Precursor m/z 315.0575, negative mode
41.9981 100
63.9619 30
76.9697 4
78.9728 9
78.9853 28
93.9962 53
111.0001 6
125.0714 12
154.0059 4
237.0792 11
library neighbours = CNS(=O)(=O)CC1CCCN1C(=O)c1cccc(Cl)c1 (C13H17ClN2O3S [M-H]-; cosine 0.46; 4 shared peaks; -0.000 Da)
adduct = [M-H]-
formula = C13H17ClN2O3S
name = 3-chloro-N-(1-methylsulfonylpiperidin-3-yl)benzamide
smiles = CS(=O)(=O)N1CCCC(NC(=O)c2cccc(Cl)c2)C1
instrument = Orbitrap ID-X
collision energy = 60% (normalized)
